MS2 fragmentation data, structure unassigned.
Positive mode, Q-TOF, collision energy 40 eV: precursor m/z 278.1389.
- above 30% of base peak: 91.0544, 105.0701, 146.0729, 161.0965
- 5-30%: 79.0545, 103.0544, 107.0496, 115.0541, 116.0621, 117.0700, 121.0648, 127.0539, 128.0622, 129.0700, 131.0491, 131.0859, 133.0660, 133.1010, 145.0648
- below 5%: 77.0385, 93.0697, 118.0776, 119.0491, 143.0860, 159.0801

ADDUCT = [M+H]+
NEUTRAL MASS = 277.1314
PRECURSOR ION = C15H20NO4+
FRAGMENTS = 161.0965 C11H13O+, 146.0729 C10H10O+, 131.0491 C9H7O+, 105.0701 C8H9+, 91.0544 C7H7+
FORMULA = C15H19NO4
RDBE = 7
GROUPS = ester; amide; methoxy; benzene ring
SMILES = C(=O)(CNC(=O)C1(c2ccc(C)c(OC)c2)CC1)OC
